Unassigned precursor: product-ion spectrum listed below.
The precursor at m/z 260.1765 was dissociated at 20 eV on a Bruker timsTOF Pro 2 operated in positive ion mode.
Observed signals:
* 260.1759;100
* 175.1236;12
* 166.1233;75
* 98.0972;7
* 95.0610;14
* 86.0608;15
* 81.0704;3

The [M+H]+ assignment implies a neutral mass of 260.1765 - 1.0073 = 259.1692 Da.
Mass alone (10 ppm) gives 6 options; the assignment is C15H21N3O, error +2.9 ppm, RDBE 7.
My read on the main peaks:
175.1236 C11H15N2+, loss of C4H7NO
166.1233 C10H16NO+, loss of C5H6N2
98.0972 C6H12N+, loss of C9H10N2O
95.0610 C5H7N2+, loss of C10H15NO
86.0608 C4H8NO+, loss of C11H14N2
81.0704 C6H9+, loss of C9H13N3O
Substructure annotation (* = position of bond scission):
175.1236 *C1CCC(Nc2ccccn2)CC1
166.1233 *C1CCC(NC(=O)C2CC2)CC1
95.0610 *Nc1ccccn1
86.0608 *NC(=O)C1CC1
Identified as O=C(NC1CCC(Nc2ccccn2)CC1)C1CC1 (molecular formula C15H21N3O).
The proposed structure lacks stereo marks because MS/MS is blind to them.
